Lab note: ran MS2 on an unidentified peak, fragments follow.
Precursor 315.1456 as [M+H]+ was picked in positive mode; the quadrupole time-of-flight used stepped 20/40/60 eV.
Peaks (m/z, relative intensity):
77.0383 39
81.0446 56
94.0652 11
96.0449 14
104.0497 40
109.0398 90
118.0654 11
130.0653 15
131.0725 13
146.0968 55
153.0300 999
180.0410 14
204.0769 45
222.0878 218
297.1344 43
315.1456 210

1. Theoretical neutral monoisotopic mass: 314.1379
2. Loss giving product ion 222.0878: C6H7N
3. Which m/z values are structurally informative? 77.0383 = phenyl
4. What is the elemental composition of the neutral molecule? C16H18N4O3
5. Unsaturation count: 10
6. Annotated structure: O=C(NC1CC(Nc2ccccc2)C1)c1cc(C(=O)O)nn1C
7. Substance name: 1-methyl-5-{[3-(phenylamino)cyclobutyl]carbamoyl}-1H-pyrazole-3-carboxylic acid
